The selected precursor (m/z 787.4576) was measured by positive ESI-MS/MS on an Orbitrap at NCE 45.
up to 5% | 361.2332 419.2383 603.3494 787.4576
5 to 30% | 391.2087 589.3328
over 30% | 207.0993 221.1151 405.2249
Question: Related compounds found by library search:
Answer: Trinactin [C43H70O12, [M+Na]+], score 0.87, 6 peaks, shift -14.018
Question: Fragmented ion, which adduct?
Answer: [M+Na]+
Question: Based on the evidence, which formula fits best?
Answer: C42H68O12
Question: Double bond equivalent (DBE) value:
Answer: 9
Question: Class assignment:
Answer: Macrolides and analogues
Question: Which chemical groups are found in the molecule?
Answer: lactone
Question: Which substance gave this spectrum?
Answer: Dinactin
Question: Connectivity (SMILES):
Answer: CCC1CC2CCC(O2)C(C)C(=O)OC(C)CC2CCC(O2)C(C)C(=O)OC(CC)CC2CCC(O2)C(C)C(=O)OC(C)CC2CCC(O2)C(C)C(=O)O1
Question: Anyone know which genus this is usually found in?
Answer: Streptomyces
